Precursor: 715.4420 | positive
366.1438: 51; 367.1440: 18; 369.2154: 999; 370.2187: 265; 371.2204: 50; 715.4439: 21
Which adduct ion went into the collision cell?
[2M+Na]+
So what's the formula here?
C20H30N2O3
Identify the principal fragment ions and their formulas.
369.2154 C20H30N2NaO3+
Instrument:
Bruker timsTOF Pro 2
Which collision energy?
20/40/60 eV combined
Collision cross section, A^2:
269.2
